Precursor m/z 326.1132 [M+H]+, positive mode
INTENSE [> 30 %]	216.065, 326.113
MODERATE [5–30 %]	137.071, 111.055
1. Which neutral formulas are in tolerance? C9H19N5O6S (+1.0 ppm), C17H15N3O4 (-1.0 ppm), C18H16FN3S (+3.2 ppm), C10H12F5N7 (-4.6 ppm); 29 CHNOPSFCl formulas within 5 ppm
2. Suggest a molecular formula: C17H15N3O4
3. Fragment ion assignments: 216.065 C12H10NO3+; 137.071 C7H9N2O+; 111.055 C5H7N2O+
4. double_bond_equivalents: 12
5. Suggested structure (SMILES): Cc1ccc(=O)n(CCNC(=O)c2cc(=O)c3ccccc3o2)n1
6. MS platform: Orbitrap ID-X
7. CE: NCE 20
